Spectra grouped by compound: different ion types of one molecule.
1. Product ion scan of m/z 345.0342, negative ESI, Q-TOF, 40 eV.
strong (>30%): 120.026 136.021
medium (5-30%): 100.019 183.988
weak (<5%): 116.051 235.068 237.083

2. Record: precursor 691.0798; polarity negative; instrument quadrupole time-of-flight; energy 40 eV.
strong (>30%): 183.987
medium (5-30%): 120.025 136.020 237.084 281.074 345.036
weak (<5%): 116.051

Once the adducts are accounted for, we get 346.0415 from 345.0342 as [M-H]-; 346.0435 from 691.0798 as [2M-H]-.
Question: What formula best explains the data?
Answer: C16H11FN2O4S
Question: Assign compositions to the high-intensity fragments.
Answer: from the [2M-H]- precursor, 183.987 C7H3FNO2S-; 120.025 C7H3FN-; 116.051 C8H6N-
Question: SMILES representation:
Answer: OC(=O)C1Cc2ccccc2N1S(=O)(=O)c1ccc(C#N)c(F)c1
Question: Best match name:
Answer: 1-(4-cyano-3-fluorobenzenesulfonyl)-2,3-dihydro-1H-indole-2-carboxylic acid
